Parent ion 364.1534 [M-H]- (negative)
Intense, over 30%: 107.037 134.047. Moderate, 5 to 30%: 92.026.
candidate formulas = C16H32NO2PS2 (-1.5 ppm), C18H19N7O2 (+1.8 ppm), C12H21F2N7O4 (-4.5 ppm), C23H19N5 (-9.2 ppm), C10H26F3N7S2 (-10.0 ppm); 69 CHNOPSFCl formulas within 10 ppm
formula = C18H19N7O2
diagnostic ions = 134.047 = deprotonated adenine
groups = amide; benzene ring; imidazole; pyrimidine
smiles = CC(=O)N1CCc2c(NC(=O)C(C)n3cnc4c(N)ncnc43)cccc21
instrument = Bruker timsTOF Pro 2
collision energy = 60 eV
ccs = 193.4
